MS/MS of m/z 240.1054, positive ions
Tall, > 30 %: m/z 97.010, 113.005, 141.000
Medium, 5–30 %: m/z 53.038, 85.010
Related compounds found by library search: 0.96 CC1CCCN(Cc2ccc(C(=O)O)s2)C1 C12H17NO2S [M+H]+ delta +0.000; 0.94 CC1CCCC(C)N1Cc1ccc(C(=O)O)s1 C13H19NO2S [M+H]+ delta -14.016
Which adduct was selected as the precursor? [M+H]+
Exact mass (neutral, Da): 239.0980
Formulas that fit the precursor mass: C12H17NO2S (+0.5 ppm), C7H18ClN5S (+4.1 ppm), C9H18FNO3S (-4.3 ppm); 4 CHNOPSFCl formulas within 5 ppm
Assigned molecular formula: C12H17NO2S
Peak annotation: 141.000 C6H5O2S+, 113.005 C5H5OS+, 97.010 C5H5S+
Unsaturation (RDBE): 5
Structure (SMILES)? CC1CCCCN1Cc1ccc(C(=O)O)s1
Instrument: Orbitrap ID-X
Collision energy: NCE 60%
